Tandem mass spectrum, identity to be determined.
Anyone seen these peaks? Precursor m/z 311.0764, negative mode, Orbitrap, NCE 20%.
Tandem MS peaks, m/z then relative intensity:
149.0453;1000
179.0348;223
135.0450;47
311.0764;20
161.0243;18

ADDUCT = [M-H]-
FRAGMENTS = 179.0348 C9H7O4-; 149.0453 C5H9O5-; 135.0450 C8H7O2-
NEUTRAL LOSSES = C9H6O3 (a caffeoyl unit) to 149.0453
DIAGNOSTIC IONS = 179.0348 = caffeate
FORMULA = C14H16O8
RDBE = 7
SMILES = CC(O)(C(=O)O)C(O)COC(=O)C=Cc1ccc(O)c(O)c1
NAME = 4-[(E)-3-(3,4-dihydroxyphenyl)prop-2-enoyl]oxy-2,3-dihydroxy-2-methylbutanoic acid
